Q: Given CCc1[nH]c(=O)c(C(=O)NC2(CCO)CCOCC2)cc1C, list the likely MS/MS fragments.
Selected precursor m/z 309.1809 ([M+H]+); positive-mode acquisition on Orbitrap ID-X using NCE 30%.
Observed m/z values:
strong (>30%): 182.0812 181.0973 [C9H13N2O2+]
medium (5-30%): 164.0705 [C9H10NO2+] 93.0695 [C7H9+] 81.0695 [C6H9+]
weak (<5%): 163.0864 [C9H11N2O+]
